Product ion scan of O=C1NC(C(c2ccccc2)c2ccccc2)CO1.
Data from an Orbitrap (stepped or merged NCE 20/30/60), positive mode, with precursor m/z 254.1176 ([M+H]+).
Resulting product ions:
#	ProductMz	INTENSITY
1	193.1009	1000
2	178.0781	251
3	176.0702	86
4	158.0598	337
5	132.0806	101
6	115.0542	773
7	91.0541	930
